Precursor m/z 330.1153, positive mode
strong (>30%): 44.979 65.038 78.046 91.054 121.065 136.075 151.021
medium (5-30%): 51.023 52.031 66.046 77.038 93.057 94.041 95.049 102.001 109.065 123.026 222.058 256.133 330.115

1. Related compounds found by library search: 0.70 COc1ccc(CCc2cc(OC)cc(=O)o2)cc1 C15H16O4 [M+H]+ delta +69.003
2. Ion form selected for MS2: [M+H]+
3. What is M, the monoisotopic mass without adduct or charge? 329.1086
4. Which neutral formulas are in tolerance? C18H19NO3S (-1.6 ppm), C12H18F3NO6 (-1.8 ppm), C16H13F2N5O (-2.4 ppm), C10H21ClFN5O2S (-2.5 ppm), C11H16FN7O2S (+3.0 ppm); 28 CHNOPSFCl formulas within 5 ppm
5. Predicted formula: C18H19NO3S
6. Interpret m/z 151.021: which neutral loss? C10H13NO2
7. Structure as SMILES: COc1ccc(C2SCC(=O)N2Cc2cccc(OC)c2)cc1
8. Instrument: Orbitrap ID-X, MSn scans merged into one pseudo-MS2
9. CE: stepped or merged NCE 15/20/30/40/60
